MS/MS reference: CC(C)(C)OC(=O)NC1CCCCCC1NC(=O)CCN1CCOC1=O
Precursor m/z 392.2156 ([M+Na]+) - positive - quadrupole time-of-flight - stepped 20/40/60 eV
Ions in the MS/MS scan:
> 30 %: m/z 292.164 336.154 392.217
5–30 %: m/z 164.032
≤ 5 %: m/z 274.153
